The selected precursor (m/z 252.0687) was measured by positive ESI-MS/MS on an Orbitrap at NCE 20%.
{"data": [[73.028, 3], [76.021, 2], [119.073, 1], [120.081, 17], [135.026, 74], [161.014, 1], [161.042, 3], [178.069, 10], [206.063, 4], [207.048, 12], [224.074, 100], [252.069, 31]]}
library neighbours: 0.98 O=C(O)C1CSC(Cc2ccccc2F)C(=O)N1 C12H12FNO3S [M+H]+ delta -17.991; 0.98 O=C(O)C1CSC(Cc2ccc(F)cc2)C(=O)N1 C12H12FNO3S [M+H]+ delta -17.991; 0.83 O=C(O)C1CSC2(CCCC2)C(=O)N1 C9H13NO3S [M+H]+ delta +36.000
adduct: [M+H]+
formula: C12H13NO3S
fragments: 224.074 C11H14NO2S+; 207.048 C11H11O2S+; 178.069 C10H12NS+; 135.026 C8H7S+; 120.081 C8H10N+
smiles: O=C(O)C1CSC(Cc2ccccc2)C(=O)N1
